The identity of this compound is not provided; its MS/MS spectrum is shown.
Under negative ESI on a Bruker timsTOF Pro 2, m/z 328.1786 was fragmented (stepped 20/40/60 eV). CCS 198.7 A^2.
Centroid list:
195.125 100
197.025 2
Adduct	[M-H]-
Neutral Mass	329.1852
Precursor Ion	C17H22N5O2-
Fragments	195.125 C9H15N4O-
Formula	C17H23N5O2
Rdbe	9
Groups	amide, methoxy, piperidine
Smiles	c1(COC)n[nH]c(C2CCCCN2C(=O)c2cc[nH]c2C2CC2)n1
Name	1-(2-cyclopropyl-1H-pyrrole-3-carbonyl)-2-[3-(methoxymethyl)-1H-1,2,4-triazol-5-yl]piperidine
